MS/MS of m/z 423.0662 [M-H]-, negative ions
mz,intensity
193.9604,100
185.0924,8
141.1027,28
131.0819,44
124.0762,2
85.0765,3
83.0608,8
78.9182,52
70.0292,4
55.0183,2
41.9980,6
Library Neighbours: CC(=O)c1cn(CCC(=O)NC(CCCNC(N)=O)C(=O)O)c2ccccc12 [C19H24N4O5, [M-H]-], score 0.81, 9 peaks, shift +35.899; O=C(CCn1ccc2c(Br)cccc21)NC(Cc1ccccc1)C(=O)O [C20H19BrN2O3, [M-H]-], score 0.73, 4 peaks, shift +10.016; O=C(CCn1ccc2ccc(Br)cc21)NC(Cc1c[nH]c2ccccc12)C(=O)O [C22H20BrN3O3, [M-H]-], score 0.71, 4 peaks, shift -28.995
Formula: C17H21BrN4O4
Fragments: 193.9604 C8H5BrN-; 185.0924 C8H13N2O3-; 141.1027 C7H13N2O-; 131.0819 C5H11N2O2-; 78.9182 Br-
Diagnostic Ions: 78.9182 = bromide; 41.9980 = cyanate
Smiles: Brc1cccc2c1ccn2CCC(=O)NC(CCCNC(N)=O)C(=O)O
Name: EiM08-12025
Instrument: Orbitrap ID-X
Collision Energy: 60% (normalized)
